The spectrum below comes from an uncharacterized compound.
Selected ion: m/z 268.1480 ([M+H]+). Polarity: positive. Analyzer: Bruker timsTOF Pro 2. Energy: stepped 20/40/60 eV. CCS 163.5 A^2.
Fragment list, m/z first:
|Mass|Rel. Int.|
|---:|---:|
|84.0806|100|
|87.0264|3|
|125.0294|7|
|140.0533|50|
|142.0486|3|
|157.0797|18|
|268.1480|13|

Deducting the [M+H]+ adduct from the precursor gives 268.1480 - 1.0073 = 267.1407 Da.
Candidates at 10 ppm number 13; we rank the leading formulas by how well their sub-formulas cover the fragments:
C13H21N3OS +0.7 ppm, 98%
C10H22FN3O2S -3.6 ppm, 67%
C11H23FNO3P +2.9 ppm, 65%
C11H26NO2PS -5.5 ppm, 57%
C12H26ClNOS -6.1 ppm, 57%
Formula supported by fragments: C13H21N3OS, +0.7 ppm, RDBE 5.
Subformula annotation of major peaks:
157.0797 C7H13N2S+, loss of C6H9NO
140.0533 C7H10NS+, loss of C6H12N2O
125.0294 C6H7NS+, loss of C7H15N2O
84.0806 C5H10N+, loss of C8H12N2OS; tetrahydropyridinium (piperidine type)
In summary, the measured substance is c1(C(C)NC(=O)C2CCCCN2)ncc(CC)s1, of composition C13H21N3OS.
